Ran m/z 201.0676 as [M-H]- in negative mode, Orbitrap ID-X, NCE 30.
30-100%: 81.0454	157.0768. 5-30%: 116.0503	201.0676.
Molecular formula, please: C11H10N2O2
Peak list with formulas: 157.0768 C10H9N2-; 81.0454 C4H5N2-
Which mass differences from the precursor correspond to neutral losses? CO2 (carbon dioxide) to 157.0768
Substructures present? carboxylic acid, benzene ring, pyrazole
Can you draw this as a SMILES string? n1c(C)ccn1-c1cccc(C(=O)O)c1
